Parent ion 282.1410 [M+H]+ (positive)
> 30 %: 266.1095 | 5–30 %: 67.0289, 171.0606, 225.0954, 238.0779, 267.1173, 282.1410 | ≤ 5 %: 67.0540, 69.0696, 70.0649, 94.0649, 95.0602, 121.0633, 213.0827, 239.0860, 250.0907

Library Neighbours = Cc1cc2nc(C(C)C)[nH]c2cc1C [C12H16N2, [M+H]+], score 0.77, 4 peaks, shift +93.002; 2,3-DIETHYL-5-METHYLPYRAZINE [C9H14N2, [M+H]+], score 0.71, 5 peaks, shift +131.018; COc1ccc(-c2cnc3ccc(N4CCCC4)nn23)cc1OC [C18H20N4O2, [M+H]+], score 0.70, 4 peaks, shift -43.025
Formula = C17H16FN3
Class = Benzenoids > Naphthalenes
Smiles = CC(C)c1cc(-c2ccc(F)c3ccccc23)nc(N)n1
Instrument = Orbitrap ID-X
Collision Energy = NCE 60%
